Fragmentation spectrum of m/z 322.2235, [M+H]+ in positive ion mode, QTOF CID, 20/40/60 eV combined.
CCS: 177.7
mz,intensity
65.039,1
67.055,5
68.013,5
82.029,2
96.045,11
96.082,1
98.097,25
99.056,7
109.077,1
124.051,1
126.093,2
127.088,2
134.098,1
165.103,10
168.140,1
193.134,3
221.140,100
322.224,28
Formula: C16H27N5O2
Smiles: CCn1nncc1C(=O)N(C)C1CCCC1N1CCC(OC)C1
Name: 1-ethyl-N-[(1R,2S)-2-(3-methoxypyrrolidin-1-yl)cyclopentyl]-N-methyl-1H-1,2,3-triazole-5-carboxamide
